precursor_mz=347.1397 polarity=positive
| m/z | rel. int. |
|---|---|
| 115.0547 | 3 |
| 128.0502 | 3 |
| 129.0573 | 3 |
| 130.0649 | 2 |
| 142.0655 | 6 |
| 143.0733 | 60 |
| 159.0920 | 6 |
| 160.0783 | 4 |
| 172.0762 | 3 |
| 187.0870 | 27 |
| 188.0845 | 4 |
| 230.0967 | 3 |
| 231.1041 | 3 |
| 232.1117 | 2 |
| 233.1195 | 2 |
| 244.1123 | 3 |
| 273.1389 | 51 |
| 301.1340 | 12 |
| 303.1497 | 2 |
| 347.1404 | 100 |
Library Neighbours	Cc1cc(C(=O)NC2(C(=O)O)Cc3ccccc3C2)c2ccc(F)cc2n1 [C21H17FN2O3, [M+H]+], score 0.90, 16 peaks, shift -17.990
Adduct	[M+H]+
Neutral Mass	346.1317
Formula	C21H18N2O3
Smiles	N(C(=O)c1cc(C)nc2ccccc12)C1(C(=O)O)Cc2ccccc2C1
Instrument	Bruker timsTOF Pro 2
Collision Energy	20/40/60 eV combined
Ccs	187.2
